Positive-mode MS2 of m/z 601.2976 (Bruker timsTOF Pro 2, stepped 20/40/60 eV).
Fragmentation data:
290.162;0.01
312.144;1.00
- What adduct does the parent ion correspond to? [2M+Na]+
- Predicted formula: C14H19N5O2
- DBE: 8
